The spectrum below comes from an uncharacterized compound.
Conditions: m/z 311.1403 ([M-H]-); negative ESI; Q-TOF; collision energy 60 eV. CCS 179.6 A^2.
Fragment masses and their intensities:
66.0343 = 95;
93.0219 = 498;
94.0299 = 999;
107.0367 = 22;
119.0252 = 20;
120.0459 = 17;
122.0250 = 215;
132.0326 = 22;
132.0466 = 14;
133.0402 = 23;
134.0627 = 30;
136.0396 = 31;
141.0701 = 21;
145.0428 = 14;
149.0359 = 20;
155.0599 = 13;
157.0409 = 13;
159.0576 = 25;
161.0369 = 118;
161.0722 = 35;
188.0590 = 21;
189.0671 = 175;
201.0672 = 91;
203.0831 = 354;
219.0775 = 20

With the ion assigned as [M-H]-, the free molecule has mass 311.1403 + 1.0073 = 312.1476.
38 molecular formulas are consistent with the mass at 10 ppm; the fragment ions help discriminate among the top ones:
C18H20N2O3 +0.6 ppm, 100%
C11H20N8OS -1.6 ppm, 100%
C12H21N6O2P +3.9 ppm, 100%
Result: C18H20N2O3 (+0.6 ppm, RDBE 10). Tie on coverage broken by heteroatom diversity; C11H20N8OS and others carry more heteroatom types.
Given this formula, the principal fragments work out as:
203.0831 C11H11N2O2-, loss of C7H8O
201.0672 C11H9N2O2-, loss of C7H10O
189.0671 C10H9N2O2-, loss of C8H10O
161.0722 C9H9N2O-, loss of C9H10O2
161.0369 C8H5N2O2-, loss of C10H14O
122.0250 C6H4NO2-, loss of C12H15NO
94.0299 C5H4NO-, loss of C13H15NO2
93.0219 C5H3NO-, loss of C13H16NO2
66.0343 C4H4N-, loss of C14H15NO3
Suggested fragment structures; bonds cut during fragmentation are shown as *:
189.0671 *C1(*)CCCN1C(=O)c1cc[nH]c(=O)c1
161.0369 *CCN(*)C(=O)c1cc[nH]c(=O)c1
122.0250 *C(=O)c1cc[nH]c(=O)c1
94.0299 *c1cc[nH]c(=O)c1
Matched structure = 4-[2-benzyl-2-(hydroxymethyl)pyrrolidine-1-carbonyl]-1,2-dihydropyridin-2-one, C18H20N2O3, O=C(c1cc[nH]c(=O)c1)N1CCCC1(CO)Cc1ccccc1
